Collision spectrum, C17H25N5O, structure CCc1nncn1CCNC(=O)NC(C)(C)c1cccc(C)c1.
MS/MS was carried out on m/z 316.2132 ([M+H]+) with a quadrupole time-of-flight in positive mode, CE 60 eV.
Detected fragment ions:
Dominant [over 30%]: 87.056 [C3H7N2O+] 105.071
Intermediate [5 to 30%]: 77.039 [C6H5+] 79.055 [C6H7+] 93.070 [C7H9+] 133.102 [C10H13+]
Minor [up to 5%]: 91.055 [C7H7+] 103.055
Collision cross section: 173.4
